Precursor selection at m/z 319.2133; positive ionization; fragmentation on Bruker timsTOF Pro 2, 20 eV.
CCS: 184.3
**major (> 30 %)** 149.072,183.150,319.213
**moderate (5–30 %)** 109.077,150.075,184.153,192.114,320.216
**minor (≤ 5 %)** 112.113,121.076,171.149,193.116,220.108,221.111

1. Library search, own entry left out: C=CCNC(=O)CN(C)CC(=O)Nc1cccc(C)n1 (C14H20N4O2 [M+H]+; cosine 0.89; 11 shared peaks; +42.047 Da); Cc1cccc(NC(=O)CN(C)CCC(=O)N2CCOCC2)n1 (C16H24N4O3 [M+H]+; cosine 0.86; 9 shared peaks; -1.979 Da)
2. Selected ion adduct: [M+H]+
3. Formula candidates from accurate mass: C17H26N4O2 (+1.4 ppm), C14H27FN4O3 (-2.2 ppm), C17H34OS2 (+2.9 ppm), C13H22N10 (+9.8 ppm), C12H24F2N8 (-10.0 ppm); 15 CHNOPSFCl formulas within 10 ppm
4. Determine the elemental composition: C17H26N4O2
5. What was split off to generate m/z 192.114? C7H13NO
6. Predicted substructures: amide, tertiary amine, pyridine
7. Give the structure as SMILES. Cc1cccc(NC(=O)CN(C)CC(=O)NC2CCCCC2)n1
8. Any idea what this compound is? N-cyclohexyl-2-[methyl({[(6-methylpyridin-2-yl)carbamoyl]methyl})amino]acetamide
